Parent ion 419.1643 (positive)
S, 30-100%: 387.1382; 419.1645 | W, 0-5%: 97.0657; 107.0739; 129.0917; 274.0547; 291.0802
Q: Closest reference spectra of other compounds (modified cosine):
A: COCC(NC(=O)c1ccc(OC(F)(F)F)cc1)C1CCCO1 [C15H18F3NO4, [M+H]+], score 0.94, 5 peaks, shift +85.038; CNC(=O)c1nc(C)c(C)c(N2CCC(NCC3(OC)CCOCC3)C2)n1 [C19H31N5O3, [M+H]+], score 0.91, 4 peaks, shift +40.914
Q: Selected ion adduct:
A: [M+H]+
Q: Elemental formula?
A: C21H26N2O5S
Q: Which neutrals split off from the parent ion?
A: CH4O (methanol) to 387.1382
Q: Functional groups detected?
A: amide, methoxy, aniline nitrogen, sulfonamide, benzene ring
Q: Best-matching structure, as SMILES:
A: O=C(NC(COC)C1CCCO1)c1cccc(S(=O)(=O)N(C)c2ccccc2)c1
Q: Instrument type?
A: Bruker timsTOF Pro 2
Q: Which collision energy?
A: 20 eV
Q: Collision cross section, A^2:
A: 194.8
